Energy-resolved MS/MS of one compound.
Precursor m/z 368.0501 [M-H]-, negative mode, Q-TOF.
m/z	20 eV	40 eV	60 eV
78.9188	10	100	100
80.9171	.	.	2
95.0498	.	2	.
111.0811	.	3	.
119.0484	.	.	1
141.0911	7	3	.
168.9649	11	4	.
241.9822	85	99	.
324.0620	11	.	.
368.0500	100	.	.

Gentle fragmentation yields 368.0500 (C16H19BrNO4-) as the main ion, while stronger fragmentation makes 78.9188 (Br-) the main ion.
Question: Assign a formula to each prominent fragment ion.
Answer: 324.0620 C15H19BrNO2-, 241.9822 C9H9BrNO2-, 168.9649 C7H6Br-, 78.9188 Br-
Question: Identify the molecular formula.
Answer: C16H20BrNO4
Question: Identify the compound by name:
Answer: 2-{N-[(3-bromophenyl)methyl]-2-(oxan-4-yl)acetamido}acetic acid
Question: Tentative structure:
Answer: O=C(O)CN(Cc1cccc(Br)c1)C(=O)CC1CCOCC1
